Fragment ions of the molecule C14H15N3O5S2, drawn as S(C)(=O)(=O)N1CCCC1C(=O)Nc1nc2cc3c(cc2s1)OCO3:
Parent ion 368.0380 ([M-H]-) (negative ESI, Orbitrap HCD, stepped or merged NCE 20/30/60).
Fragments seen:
41.9981 159
165.0121 134
174.0225 39
190.0200 40
190.9913 43
193.0071 76
290.0602 999
368.0375 299
